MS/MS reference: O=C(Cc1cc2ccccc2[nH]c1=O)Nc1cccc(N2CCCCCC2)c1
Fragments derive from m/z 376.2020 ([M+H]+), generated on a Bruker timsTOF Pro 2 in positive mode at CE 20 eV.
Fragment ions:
m/z                 relative abundance
191.155             999
186.055             635
376.203             158
158.061             123
